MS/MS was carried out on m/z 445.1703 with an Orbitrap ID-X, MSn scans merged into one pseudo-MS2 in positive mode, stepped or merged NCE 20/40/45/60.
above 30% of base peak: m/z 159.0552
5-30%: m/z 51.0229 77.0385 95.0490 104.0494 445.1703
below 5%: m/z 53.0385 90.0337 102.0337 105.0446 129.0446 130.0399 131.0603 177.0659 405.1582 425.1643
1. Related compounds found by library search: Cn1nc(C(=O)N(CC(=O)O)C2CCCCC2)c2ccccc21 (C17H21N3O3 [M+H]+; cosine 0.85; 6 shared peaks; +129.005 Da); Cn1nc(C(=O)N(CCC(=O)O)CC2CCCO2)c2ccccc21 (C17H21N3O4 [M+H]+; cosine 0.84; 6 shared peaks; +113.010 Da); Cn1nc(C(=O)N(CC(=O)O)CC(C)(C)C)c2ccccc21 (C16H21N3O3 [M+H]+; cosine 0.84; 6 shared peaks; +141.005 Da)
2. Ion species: [M+H]+
3. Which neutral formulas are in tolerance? C20H19F3N8O (-0.8 ppm), C10H25F5N10S2 (+1.1 ppm), C10H25F4N8O5P (+1.9 ppm), C13H25FN6O10 (+3.2 ppm), C11H27F3N6O7S (+3.6 ppm); 111 CHNOPSFCl formulas within 5 ppm
4. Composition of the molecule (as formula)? C20H19F3N8O
5. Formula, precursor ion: C20H20F3N8O+
6. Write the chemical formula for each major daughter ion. 159.0552 C9H7N2O+, 105.0446 C6H5N2+, 95.0490 C6H7O+, 77.0385 C6H5+, 51.0229 C4H3+
7. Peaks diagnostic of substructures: 77.0385 = phenyl
8. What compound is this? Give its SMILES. Cn1nc(C(=O)N2CCCN(c3ccc4nnc(C(F)(F)F)n4n3)CC2)c2ccccc21
